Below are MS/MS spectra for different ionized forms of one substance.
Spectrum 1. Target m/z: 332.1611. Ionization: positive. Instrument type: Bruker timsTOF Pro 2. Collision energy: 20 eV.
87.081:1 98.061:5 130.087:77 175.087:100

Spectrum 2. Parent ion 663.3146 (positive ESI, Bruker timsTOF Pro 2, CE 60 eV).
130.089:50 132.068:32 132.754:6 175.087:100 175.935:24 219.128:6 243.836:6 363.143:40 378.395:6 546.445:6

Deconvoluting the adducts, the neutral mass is 331.1538 from 332.1611 as [M+H]+, 331.1537 from 663.3146 as [2M+H]+.
Question: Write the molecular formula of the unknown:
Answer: C17H21N3O4
Question: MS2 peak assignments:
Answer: from the [2M+H]+ precursor, 175.087 C10H11N2O+; 132.068 C8H8N2+
Question: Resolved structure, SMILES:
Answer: COC(=O)NC(C(=O)Nc1cccc(-c2ncco2)c1C)C(C)C
